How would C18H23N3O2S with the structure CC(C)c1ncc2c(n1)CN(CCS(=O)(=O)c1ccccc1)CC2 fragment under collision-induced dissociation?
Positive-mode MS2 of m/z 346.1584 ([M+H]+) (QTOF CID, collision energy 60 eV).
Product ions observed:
80.050 9
107.061 10
135.092 24
145.077 9
147.093 14
149.108 17
150.115 14
160.088 10
161.095 14
161.108 22
162.105 71
175.112 14
176.119 100
177.125 60
188.119 9
190.134 40
Collision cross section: 186.0
